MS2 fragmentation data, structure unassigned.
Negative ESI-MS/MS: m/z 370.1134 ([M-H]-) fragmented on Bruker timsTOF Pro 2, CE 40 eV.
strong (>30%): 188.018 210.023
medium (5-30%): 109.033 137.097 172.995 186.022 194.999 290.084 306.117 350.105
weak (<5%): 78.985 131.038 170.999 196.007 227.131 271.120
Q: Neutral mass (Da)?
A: 371.1203
Q: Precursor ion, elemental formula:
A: C17H21FNO5S-
Q: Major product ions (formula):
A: 350.105 C17H20NO5S-; 306.117 C16H20NO3S-; 210.023 C9H8NO3S-; 188.018 C7H7FNO2S-; 137.097 C9H13O-
Q: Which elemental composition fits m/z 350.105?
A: C17H20NO5S-
Q: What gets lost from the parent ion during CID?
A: FH (hydrogen fluoride) to 350.105
Q: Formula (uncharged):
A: C17H22FNO5S
Q: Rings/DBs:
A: 7
Q: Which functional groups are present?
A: carboxylic acid; amide; benzene ring; aryl fluoride
Q: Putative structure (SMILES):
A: CS(=O)(=O)c1ccc(F)c(NC(=O)CC2(CC(=O)O)CCCCC2)c1
Q: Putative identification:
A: 2-(1-{[(2-fluoro-5-methanesulfonylphenyl)carbamoyl]methyl}cyclohexyl)acetic acid
